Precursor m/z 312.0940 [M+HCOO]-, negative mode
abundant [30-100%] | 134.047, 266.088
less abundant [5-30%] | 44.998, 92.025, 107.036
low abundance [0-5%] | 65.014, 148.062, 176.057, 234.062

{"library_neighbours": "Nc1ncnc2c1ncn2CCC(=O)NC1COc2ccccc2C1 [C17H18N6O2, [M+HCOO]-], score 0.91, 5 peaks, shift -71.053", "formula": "C10H13N5O4", "neutral_losses": "CH2O2 (formic acid from the adduct) to 266.088", "class": "Nucleosides, nucleotides, and analogues / Purine nucleosides", "np_class": "Carbohydrates; Nucleosides; Purine nucleos(t)ides", "smiles": "Nc1ncnc2c1ncn2C1OC(CO)C(O)C1O", "reported_from": "Crocus sativus, Ophiocordyceps sinensis, Panax ginseng and others", "instrument": "Orbitrap ID-X, MSn scans merged into one pseudo-MS2", "collision_energy": "stepped or merged NCE 15/20/40/60"}
